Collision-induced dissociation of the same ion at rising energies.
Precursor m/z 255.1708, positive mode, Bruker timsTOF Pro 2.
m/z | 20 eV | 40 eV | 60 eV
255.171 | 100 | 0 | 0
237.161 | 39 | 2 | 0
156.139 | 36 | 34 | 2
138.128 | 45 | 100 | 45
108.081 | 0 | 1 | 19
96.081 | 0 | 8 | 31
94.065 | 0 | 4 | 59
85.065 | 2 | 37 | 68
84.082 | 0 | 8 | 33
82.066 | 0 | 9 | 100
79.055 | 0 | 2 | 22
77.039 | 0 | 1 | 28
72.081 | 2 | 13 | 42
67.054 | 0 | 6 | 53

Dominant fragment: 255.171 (C13H23N2O3+) at low energy, 82.066 (C5H8N+) at high energy.
{"adduct": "[M+H]+", "fragments": "237.161 C13H21N2O2+, 156.139 C9H18NO+, 138.128 C9H16N+, 108.081 C7H10N+, 96.081 C6H10N+, 94.065 C6H8N+, 85.065 C5H9O+, 84.082 C5H10N+", "formula": "C13H22N2O3", "smiles": "O=C(CC(=O)NC)N1CC(C)(C)OC2CCCC21"}
